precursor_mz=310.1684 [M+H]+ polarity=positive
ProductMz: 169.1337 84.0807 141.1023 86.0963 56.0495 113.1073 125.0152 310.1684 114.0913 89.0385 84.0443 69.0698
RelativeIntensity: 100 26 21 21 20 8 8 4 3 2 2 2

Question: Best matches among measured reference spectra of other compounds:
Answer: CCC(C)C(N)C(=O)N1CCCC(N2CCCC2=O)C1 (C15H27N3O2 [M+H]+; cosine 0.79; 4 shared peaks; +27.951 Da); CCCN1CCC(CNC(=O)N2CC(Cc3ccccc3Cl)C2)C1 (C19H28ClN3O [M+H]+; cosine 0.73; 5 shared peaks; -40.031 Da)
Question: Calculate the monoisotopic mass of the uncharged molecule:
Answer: 309.1608
Question: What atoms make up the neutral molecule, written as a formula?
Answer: C16H24ClN3O
Question: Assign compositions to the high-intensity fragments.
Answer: 169.1337 C9H17N2O+; 141.1023 C7H13N2O+; 84.0807 C5H10N+
Question: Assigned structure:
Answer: C(NCCC(N)C(=O)N1CCCCC1)c1ccc(Cl)cc1
Question: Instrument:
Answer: Orbitrap ID-X, MSn scans merged into one pseudo-MS2
Question: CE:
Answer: stepped or merged NCE 20/30/40/60
